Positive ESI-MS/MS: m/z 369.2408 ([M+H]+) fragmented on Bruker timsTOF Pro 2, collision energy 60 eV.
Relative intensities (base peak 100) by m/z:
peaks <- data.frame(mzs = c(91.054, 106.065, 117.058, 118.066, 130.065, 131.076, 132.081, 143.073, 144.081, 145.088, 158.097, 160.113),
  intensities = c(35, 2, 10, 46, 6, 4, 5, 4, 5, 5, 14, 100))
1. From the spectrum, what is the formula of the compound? C20H28N6O
2. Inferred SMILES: CN(Cc1ccccc1N1CCCC1)C(=O)c1cn(C2CCNCC2)nn1
